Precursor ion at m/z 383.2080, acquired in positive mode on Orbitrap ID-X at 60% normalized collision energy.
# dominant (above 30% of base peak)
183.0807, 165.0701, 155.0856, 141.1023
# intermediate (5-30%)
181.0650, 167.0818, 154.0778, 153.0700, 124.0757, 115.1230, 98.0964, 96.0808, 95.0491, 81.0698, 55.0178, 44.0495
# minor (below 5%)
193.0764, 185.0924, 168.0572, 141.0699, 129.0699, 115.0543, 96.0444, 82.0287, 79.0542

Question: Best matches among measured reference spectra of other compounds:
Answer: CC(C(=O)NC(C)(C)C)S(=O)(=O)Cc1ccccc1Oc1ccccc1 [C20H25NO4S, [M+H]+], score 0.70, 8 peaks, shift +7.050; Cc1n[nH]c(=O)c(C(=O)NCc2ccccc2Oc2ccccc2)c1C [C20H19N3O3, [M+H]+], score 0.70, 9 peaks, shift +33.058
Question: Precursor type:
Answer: [M+H]+
Question: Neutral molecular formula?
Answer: C21H26N4O3
Question: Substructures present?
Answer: urea, benzene ring, piperidine
Question: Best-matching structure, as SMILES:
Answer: c1cccc(Oc2ccccc2CNC(=O)N2CCCC(CNC(N)=O)C2)c1
Question: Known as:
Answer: 3-[(carbamoylamino)methyl]-N-[(2-phenoxyphenyl)methyl]piperidine-1-carboxamide
